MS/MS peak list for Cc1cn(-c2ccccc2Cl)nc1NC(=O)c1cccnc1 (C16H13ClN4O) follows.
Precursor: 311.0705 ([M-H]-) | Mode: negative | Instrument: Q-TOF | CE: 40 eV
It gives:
m/z 78.0354=78 [C5H4N-], 92.0263=7 [C4H2N3-], 103.0294=3 [C6H3N2-], 122.0360=7 [C5H4N3O-], 126.9960=5, 140.0507=2 [C10H6N-], 146.0359=100, 164.0275=2, 168.0558=5 [C10H6N3-], 176.0274=4 [C10H7ClN-], 190.0054=2, 191.0372=24, 201.0776=10 [C10H9N4O-], 205.0408=13, 232.0285=13 [C11H7ClN3O-], 311.0682=12 [C16H12ClN4O-].
CCS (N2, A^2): 177.7
